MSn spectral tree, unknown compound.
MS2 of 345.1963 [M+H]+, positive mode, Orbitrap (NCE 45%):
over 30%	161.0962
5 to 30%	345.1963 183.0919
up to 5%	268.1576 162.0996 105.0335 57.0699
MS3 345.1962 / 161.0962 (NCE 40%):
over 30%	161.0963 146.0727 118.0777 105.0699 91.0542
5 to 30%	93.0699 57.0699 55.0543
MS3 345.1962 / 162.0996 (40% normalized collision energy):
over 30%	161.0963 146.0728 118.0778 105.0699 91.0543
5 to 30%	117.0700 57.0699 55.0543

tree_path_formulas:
C23H25N2O+, minus C12H12N2 gives C11H13O+
Question: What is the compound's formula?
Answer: C23H24N2O
Question: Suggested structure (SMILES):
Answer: CC(C)(C)c1ccc(C(=O)Nc2ccc(Nc3ccccc3)cc2)cc1
